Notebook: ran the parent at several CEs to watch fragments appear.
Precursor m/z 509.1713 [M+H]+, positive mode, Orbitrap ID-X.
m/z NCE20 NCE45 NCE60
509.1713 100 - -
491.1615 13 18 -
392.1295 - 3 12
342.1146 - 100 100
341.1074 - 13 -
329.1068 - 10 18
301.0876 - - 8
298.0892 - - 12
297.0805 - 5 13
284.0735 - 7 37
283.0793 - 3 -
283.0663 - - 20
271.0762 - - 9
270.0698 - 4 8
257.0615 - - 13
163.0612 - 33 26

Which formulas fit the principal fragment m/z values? 491.1615 C23H23N8O3S+; 392.1295 C19H18N7OS+; 341.1074 C17H17N4O2S+; 329.1068 C16H17N4O2S+; 297.0805 C15H13N4OS+; 163.0612 C7H7N4O+. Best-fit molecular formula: C23H24N8O4S. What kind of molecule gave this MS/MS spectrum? Pyrimidines and pyrimidine derivatives. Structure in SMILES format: COc1ccc(-c2nc(N3CCOCC3)c3sc(CN(C)c4ncc(C(=O)NO)cn4)cc3n2)cn1.
